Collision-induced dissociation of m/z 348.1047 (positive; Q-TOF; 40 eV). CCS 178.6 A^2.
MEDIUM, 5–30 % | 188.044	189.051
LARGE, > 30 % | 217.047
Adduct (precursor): [M+H]+. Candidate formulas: C18H15F2NO4 (+1.5 ppm), C15H16F3NO5 (-1.8 ppm), C14H22NO5PS (+5.2 ppm); 84 CHNOPSFCl formulas within 10 ppm. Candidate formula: C18H15F2NO4. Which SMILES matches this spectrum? C1C(C(=O)O)OCCN1C(=O)c1ccc(-c2ccc(F)cc2)cc1F. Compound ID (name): 4-{3,4'-difluoro-[1,1'-biphenyl]-4-carbonyl}morpholine-2-carboxylic acid.
